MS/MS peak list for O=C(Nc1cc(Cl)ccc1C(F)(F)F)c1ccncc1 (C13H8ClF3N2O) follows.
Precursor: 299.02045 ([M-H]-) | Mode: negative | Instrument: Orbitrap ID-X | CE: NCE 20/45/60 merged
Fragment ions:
m/z	intensity
299.02008	100
219.97710	34
184.00048	8
41.99797	3
193.99800	2
